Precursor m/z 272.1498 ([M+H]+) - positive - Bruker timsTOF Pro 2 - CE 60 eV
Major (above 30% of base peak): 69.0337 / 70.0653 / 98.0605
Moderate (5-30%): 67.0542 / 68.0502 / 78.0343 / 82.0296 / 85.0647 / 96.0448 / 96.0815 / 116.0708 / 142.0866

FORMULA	C13H21NO5
GROUPS	carboxylic acid; amide; pyrrolidine
SMILES	O=C(O)C1CCN(C(=O)CCOCC2CCCO2)C1
NAME	1-{3-[(oxolan-2-yl)methoxy]propanoyl}pyrrolidine-3-carboxylic acid
